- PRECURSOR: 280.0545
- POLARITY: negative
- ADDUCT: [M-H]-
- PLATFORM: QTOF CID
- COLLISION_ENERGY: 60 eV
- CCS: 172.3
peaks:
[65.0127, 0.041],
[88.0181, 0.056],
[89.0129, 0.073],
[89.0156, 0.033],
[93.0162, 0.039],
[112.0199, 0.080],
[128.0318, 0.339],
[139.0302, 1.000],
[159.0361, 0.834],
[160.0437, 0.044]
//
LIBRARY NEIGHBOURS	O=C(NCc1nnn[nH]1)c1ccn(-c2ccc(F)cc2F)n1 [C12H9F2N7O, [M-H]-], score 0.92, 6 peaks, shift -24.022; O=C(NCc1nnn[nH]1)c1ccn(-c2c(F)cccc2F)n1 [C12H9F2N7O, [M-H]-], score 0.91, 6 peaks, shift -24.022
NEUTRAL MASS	281.0612
CANDIDATE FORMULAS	C7H15N5O3S2 (+0.5 ppm), C15H11N3OS (-1.8 ppm), C12H9F2N3O3 (+2.1 ppm); 40 CHNOPSFCl formulas within 10 ppm
FORMULA	C12H9F2N3O3
FRAGMENTS	159.0361 C9H4FN2-, 139.0302 C9H3N2-, 65.0127 C3HN2-
NAME	2-{[1-(2,6-difluorophenyl)-1H-pyrazol-3-yl]formamido}acetic acid
SMILES	O=C(O)CNC(=O)c1ccn(-c2c(F)cccc2F)n1
